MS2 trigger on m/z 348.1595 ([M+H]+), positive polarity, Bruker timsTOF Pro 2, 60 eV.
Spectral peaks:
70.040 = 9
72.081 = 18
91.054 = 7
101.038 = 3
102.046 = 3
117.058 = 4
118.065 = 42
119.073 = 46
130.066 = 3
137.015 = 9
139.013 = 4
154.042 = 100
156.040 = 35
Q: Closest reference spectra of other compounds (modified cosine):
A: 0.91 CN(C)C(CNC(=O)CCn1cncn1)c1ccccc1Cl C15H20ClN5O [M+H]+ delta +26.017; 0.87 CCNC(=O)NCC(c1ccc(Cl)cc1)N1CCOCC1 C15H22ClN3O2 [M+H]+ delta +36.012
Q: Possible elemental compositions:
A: C15H21N7OS (-1.7 ppm), C17H22ClN5O (+2.7 ppm), C11H24ClF2N5O3 (-3.9 ppm), C12H22ClF4N5 (+6.4 ppm), C20H18FN5 (-6.9 ppm); 59 CHNOPSFCl formulas within 10 ppm
Q: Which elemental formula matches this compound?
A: C17H22ClN5O
Q: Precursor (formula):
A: C17H23ClN5O+
Q: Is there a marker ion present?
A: 91.054 = benzyl/tropylium
Q: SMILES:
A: O=C(CCn1cncn1)NCC(c1ccccc1Cl)N1CCCC1
